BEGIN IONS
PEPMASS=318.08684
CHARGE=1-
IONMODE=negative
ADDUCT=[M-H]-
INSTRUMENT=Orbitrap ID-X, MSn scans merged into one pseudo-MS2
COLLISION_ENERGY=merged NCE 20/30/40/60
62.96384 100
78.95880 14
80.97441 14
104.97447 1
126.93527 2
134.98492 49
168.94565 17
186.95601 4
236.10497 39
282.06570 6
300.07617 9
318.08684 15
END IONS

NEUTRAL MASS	319.0950
PRECURSOR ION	C9H22NO7P2-
FRAGMENTS	236.10497 C9H19NO4P-, 168.94565 C2H3O5P2-, 134.98492 C3H4O4P-, 78.95880 O3P-, 62.96384 O2P-
DIAGNOSTIC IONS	78.95880 = metaphosphate
FORMULA	C9H23NO7P2
RDBE	0
CLASS	Bisphosphonates
GROUPS	alcohol, tertiary amine
SMILES	CCCCCN(C)CCC(O)(P(=O)(O)O)P(=O)(O)O
NAME	Ibandronic Acid
